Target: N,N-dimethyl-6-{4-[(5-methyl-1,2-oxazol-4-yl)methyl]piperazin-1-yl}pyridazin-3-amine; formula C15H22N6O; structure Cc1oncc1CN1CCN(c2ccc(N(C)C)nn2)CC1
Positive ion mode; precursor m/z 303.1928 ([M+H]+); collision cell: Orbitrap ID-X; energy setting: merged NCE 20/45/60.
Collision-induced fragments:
#m/z	intensidad	asignación
54.0336	12	C3H4N+
96.0441	6	C5H6NO+
109.0631	21	C5H7N3+
122.0709	15	C6H8N3+
124.0866	4	C6H10N3+
138.0898	17	C6H10N4+
139.0976	8	C6H11N4+
151.0975	14	C7H11N4+
163.0976	6	C8H11N4+
165.1133	27	C8H13N4+
208.1558	30	C10H18N5+
303.1931	100	C15H23N6O+
